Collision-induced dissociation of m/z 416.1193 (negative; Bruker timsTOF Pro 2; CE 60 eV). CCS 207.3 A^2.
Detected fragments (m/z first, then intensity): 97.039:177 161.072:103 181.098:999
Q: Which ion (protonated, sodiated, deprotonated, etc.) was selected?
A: [M-H]-
Q: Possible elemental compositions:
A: C11H21F6N5O3S (-0.8 ppm), C20H26Cl2FNO3 (-1.9 ppm), C21H24ClN3O2S (-2.9 ppm), C18H27NO6S2 (-3.4 ppm), C19H21Cl2N7 (+7.3 ppm); 179 CHNOPSFCl formulas within 10 ppm
Q: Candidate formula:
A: C21H24ClN3O2S
Q: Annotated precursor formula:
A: C21H23ClN3O2S-
Q: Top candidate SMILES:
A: C#CCN(CC1CCCO1)C(=O)NC(C)c1sc(-c2ccc(Cl)cc2)nc1C
